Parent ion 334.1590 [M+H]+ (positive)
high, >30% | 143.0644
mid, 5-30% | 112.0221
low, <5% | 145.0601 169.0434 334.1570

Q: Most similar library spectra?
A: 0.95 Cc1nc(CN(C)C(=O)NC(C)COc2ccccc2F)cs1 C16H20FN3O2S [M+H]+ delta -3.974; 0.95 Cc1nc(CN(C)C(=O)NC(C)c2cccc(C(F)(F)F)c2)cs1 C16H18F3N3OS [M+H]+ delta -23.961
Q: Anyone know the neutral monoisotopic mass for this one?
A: 333.1511
Q: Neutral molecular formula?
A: C17H23N3O2S
Q: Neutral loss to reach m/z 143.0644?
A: C11H13NO2
Q: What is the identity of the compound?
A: 3-methyl-3-[(2-methyl-1,3-thiazol-4-yl)methyl]-1-[1-(2-methylphenoxy)propan-2-yl]urea
Q: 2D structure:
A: Cc1nc(CN(C)C(=O)NC(C)COc2ccccc2C)cs1
Q: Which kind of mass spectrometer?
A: Bruker timsTOF Pro 2
Q: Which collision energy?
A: 20 eV
Q: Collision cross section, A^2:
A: 177.0
